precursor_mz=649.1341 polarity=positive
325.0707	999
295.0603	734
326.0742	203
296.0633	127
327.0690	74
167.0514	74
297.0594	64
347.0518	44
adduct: [2M+H]+
formula: C16H14F2O3S
smiles: O=S(Cc1ccccc1F)Cc1cc(F)cc2c1OCOC2
instrument: Bruker timsTOF Pro 2
collision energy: 20 eV
ccs: 233.5
